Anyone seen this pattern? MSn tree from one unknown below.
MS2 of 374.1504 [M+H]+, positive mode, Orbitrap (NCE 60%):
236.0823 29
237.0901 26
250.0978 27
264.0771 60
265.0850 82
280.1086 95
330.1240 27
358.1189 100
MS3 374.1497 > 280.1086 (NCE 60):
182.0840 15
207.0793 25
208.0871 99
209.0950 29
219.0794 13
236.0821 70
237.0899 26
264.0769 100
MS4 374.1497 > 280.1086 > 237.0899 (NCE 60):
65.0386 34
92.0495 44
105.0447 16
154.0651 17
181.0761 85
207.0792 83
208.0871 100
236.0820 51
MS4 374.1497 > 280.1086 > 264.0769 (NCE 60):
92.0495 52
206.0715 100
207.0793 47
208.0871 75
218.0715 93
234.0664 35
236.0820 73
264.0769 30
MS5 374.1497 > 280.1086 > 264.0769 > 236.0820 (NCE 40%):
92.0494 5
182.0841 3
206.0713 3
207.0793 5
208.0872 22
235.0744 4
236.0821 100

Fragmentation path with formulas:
C22H20N3O3+ -(C6H6O)-> C16H14N3O2+ -(CH4)-> C15H10N3O2+ -(CO)-> C14H10N3O+
- MolecularFormula: C22H19N3O3
- Class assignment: Diphenylethers
- Tentative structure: COc1cc2ncnc(Nc3ccc(Oc4ccccc4)cc3)c2cc1OC
